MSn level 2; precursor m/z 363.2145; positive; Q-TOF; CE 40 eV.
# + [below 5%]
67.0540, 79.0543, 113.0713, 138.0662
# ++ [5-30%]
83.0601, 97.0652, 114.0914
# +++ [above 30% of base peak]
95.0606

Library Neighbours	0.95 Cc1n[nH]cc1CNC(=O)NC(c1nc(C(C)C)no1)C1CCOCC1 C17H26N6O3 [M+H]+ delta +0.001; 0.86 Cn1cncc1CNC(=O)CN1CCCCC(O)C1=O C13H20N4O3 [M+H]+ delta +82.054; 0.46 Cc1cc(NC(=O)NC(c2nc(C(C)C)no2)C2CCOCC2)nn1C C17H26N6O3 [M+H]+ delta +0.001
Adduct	[M+H]+
Neutral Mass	362.2066
Candidate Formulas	C17H26N6O3 (+1.6 ppm), C17H26F4N4 (-5.9 ppm), C19H35ClO2S (+7.2 ppm), C17H28F6O (+7.7 ppm); 38 CHNOPSFCl formulas within 10 ppm
Formula	C17H26N6O3
Fragments	138.0662 C6H8N3O+, 114.0914 C6H12NO+, 97.0652 C6H9O+, 95.0606 C5H7N2+, 83.0601 C4H7N2+
Smiles	CC(C)c1noc(C(NC(=O)NCc2cnn(C)c2)C2CCOCC2)n1
Name	3-[(1-methyl-1H-pyrazol-4-yl)methyl]-1-[(oxan-4-yl)[3-(propan-2-yl)-1,2,4-oxadiazol-5-yl]methyl]urea
